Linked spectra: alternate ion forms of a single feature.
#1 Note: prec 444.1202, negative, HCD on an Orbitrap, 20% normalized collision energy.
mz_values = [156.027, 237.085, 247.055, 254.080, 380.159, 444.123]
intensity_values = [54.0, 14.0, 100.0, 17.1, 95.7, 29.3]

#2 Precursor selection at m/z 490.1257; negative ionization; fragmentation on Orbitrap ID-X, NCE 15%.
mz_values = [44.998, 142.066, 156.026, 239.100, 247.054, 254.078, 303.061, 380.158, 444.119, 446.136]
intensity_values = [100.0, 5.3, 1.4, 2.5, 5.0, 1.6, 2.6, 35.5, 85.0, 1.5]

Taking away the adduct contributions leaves 445.1275 from 444.1202 as [M-H]-; 445.1275 from 490.1257 as [M+HCOO]-.
Empirical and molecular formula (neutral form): C22H21F2N3O3S
Note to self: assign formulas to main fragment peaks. from the [M-H]- precursor, 380.159 C22H20F2N3O-, 237.085 C12H11F2N2O-, 156.027 C7H4F2NO-
Predicted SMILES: CC1=C(c2ccccc2)S(=O)(=O)N=C1N1CCCN(C(=O)c2cc(F)cc(F)c2)CC1
Can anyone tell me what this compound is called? (3,5-DIFLUOROPHENYL)[4-(4-METHYL-1,1-DIOXIDO-5-PHENYL-3-ISOTHIAZOLYL)-1,4-DIAZEPAN-1-YL]METHANONE
